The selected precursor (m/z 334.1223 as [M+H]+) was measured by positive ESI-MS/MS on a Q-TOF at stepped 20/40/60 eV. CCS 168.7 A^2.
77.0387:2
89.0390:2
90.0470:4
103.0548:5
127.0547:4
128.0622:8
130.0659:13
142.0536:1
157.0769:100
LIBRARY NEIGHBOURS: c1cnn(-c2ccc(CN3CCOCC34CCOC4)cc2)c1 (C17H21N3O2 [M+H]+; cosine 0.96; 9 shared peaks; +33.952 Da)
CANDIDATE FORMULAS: C16H19N3O3S (+0.9 ppm), C11H26Cl2N3O2P (+3.2 ppm), C12H18F2N5O2P (-4.8 ppm); 65 CHNOPSFCl formulas within 10 ppm
FORMULA: C16H19N3O3S
FRAGMENTS: 157.0769 C10H9N2+; 90.0470 C7H6+
SMILES: CC(C(=O)NC1CC1)S(=O)(=O)Cc1ccc(-n2cccn2)cc1
